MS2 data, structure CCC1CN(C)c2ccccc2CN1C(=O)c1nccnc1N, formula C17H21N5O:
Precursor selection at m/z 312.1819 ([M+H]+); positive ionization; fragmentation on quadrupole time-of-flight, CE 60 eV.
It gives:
91.055=69 (C7H7+),
94.041=83 (C4H4N3+),
118.066=100 (C8H8N+),
120.081=50 (C8H10N+),
121.052=60 (C5H5N4+),
132.082=41 (C9H10N+),
134.097=70 (C9H12N+),
144.081=83 (C10H10N+),
158.097=44 (C11H12N+)
Ion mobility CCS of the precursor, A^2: 175.7
